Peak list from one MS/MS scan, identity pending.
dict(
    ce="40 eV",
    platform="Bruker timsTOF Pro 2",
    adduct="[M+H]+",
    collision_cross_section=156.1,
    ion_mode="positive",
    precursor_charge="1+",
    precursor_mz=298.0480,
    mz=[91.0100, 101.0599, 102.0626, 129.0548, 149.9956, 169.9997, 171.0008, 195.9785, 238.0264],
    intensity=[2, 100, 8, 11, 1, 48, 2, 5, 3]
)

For [M+H]+ the neutral molecule weighs 298.0480 - 1.0073 = 297.0407.
57 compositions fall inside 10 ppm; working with C9H10F3N3O3S (+4.1 ppm; RDBE 5).
Working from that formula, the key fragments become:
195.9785 C4HF3N3OS+, loss of C5H10O2
129.0548 C6H9O3+, loss of C3H2F3N3S
101.0599 C5H9O2+, loss of C4H2F3N3OS
Proposed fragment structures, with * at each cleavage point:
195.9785 *C(=O)Nc1nnc(C(F)(F)F)s1
129.0548 *C(=O)CCCC(=O)OC
101.0599 *CCCC(=O)OC
What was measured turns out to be COC(=O)CCCC(=O)Nc1nnc(C(F)(F)F)s1, i.e. C9H10F3N3O3S.
